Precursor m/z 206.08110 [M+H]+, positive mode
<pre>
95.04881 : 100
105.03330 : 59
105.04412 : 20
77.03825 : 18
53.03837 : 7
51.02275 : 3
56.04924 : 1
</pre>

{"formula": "C11H11NO3", "smiles": "O=C(O)C1CCN1C(=O)c1ccccc1", "instrument": "Orbitrap ID-X", "collision_energy": "NCE 60%"}
